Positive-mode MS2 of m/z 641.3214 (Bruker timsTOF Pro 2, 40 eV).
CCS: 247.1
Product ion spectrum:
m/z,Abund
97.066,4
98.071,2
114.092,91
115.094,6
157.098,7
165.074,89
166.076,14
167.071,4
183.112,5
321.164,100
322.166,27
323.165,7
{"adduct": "[2M+H]+", "neutral_mass": "320.1558", "formula": "C17H24N2O2S", "rdbe": "7", "smiles": "CCSc1ccc(C(C)NC(=O)NC2CC3CCC2O3)cc1"}
